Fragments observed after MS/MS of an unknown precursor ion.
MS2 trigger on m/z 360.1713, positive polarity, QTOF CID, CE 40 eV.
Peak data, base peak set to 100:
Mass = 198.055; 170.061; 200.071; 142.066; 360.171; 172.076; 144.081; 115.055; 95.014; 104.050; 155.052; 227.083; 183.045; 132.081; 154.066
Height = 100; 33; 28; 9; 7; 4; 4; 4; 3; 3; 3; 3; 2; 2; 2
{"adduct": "[M+H]+", "formula": "C22H21N3O2", "name": "(3S,4R)-1-(6-phenoxypyridine-3-carbonyl)-4-phenylpyrrolidin-3-amine", "smiles": "NC1CN(C(=O)c2ccc(Oc3ccccc3)nc2)CC1c1ccccc1"}
